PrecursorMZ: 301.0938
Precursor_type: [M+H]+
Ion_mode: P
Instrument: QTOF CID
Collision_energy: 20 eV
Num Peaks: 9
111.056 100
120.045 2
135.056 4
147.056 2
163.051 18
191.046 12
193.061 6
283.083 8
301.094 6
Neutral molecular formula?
C14H12N4O4
Structure, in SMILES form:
O=C(CCc1nc(-c2ccoc2)no1)Nc1cnccc1O
